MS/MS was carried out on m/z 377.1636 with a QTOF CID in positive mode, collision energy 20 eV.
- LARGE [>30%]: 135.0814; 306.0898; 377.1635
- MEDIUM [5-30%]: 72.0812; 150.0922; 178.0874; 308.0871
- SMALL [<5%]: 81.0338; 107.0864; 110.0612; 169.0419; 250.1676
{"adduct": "[M+H]+", "neutral_mass": "376.1554", "formula": "C20H25ClN2O3", "smiles": "CC(C)(Oc1ccc(Cl)cc1)C(=O)NCC(c1ccco1)N1CCCC1"}
